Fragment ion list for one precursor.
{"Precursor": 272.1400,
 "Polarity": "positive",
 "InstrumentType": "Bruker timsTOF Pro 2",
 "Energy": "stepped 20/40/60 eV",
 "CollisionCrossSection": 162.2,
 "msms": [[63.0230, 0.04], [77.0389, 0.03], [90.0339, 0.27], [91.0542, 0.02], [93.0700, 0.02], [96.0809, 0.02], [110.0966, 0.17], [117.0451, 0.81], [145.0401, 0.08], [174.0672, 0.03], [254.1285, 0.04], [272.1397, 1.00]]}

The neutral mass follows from [M+H]+ as 272.1400 - 1.0073 = 271.1327 Da.
Mass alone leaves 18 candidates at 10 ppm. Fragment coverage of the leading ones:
C8H17N9S -0.1 ppm, 90%
C15H17N3O2 +2.4 ppm, 100%
C8H14FN9O +8.1 ppm, 95%
The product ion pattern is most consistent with C15H17N3O2 (mass error +2.4 ppm, RDBE 9).
Fragment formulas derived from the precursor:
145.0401 C8H5N2O+, loss of C7H13NO
117.0451 C7H5N2+, loss of C8H13NO2
110.0966 C7H12N+, loss of C8H6N2O2
90.0339 C6H4N+, loss of C9H14N2O2
63.0230 C5H3+, loss of C10H15N3O2
Substructures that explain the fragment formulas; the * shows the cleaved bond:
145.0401 *C(=O)c1ccc(C#N)c(C)n1
117.0451 *c1ccc(C#N)c(C)n1
90.0339 *c1ccc(*)c(C)n1
Everything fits Cc1nc(C(=O)N2CCCC3COCC32)ccc1C#N, a C15H17N3O2 molecule.
Be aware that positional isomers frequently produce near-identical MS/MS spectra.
